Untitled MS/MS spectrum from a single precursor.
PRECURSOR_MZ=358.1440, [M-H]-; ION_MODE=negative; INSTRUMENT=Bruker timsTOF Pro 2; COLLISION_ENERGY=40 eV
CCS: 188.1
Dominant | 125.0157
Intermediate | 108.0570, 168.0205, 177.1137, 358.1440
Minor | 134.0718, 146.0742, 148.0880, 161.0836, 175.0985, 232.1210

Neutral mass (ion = [M-H]-): 358.1440 + 1.0073 = 359.1513 Da.
Formula: C18H22ClN5O, 0.0 ppm, RDBE 10 (one of 67 candidates at 10 ppm).
Fragments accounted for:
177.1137 C9H13N4-, loss of C9H8ClNO
161.0836 C8H9N4-, loss of C10H12ClNO
134.0718 C7H8N3-, loss of C11H13ClN2O
125.0157 C7H6Cl-, loss of C11H15N5O
108.0570 C5H6N3-, loss of C13H15ClN2O
Possible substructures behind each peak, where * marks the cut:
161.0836 *C1(*)CN(C)CC1c1nnc(C)[nH]1
125.0157 *c1ccc(Cl)cc1C
108.0570 *CC(*)c1nnc(C)[nH]1
Everything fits Cc1nnc(C2CN(C)CC23CN(C(=O)c2ccc(Cl)cc2C)C3)[nH]1, a C18H22ClN5O molecule.
Isomers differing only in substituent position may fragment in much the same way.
